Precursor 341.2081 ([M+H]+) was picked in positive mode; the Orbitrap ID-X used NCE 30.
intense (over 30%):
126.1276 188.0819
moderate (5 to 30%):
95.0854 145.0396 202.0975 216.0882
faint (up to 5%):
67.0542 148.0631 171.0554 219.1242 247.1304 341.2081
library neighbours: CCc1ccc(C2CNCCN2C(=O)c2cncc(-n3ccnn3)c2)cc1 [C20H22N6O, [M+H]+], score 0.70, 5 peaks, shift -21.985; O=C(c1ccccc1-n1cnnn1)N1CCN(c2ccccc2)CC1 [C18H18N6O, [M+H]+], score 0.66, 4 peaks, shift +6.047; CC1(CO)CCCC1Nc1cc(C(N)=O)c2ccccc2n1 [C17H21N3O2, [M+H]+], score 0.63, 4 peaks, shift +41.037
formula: C18H24N6O
smiles: CN1CCN(C(=O)c2cncc(-n3ccnn3)c2)C2(CCCCC2)C1
